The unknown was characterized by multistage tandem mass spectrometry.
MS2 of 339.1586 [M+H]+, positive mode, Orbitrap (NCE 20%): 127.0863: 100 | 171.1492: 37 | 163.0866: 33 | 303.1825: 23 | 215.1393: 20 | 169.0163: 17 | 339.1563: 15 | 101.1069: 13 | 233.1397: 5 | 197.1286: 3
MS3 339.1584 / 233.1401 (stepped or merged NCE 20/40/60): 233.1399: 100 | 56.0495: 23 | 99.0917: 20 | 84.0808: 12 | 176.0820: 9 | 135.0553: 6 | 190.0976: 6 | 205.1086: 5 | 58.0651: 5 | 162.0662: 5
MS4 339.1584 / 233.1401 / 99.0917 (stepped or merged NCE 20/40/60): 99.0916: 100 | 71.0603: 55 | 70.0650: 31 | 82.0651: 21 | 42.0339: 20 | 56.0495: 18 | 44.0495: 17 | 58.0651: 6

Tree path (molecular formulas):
C16H24ClN4O2+, minus C4H7ClO gives C12H17N4O+, minus C7H6N2O gives C5H11N2+
FORMULA: C16H23ClN4O2
SMILES: N1(C(=O)C(C)C)CCCN(C(=O)Nc2cncc(Cl)c2C)CC1
